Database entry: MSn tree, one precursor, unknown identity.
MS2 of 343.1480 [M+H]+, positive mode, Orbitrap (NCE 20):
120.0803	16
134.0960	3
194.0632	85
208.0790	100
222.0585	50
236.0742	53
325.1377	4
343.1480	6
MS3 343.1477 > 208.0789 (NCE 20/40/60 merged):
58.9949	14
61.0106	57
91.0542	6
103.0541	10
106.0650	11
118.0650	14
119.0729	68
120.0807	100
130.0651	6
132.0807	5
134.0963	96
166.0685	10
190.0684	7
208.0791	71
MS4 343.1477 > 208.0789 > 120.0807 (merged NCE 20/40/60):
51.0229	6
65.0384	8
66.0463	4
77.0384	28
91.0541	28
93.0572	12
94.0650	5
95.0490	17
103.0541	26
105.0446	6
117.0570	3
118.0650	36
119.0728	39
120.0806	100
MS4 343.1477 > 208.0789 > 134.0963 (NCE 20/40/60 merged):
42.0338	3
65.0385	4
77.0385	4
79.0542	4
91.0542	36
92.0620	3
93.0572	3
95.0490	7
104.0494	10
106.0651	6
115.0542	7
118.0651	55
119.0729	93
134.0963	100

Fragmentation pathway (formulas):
C19H23N2O2S+ -(C8H9NO)-> C11H14NOS+ -(C3H4OS)-> C8H10N+
C19H23N2O2S+ -(C8H9NO)-> C11H14NOS+ -(C2H2OS)-> C9H12N+
FORMULA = C19H22N2O2S
SMILES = CCc1ccccc1NC(=O)CSCC(=O)Nc1ccc(C)cc1
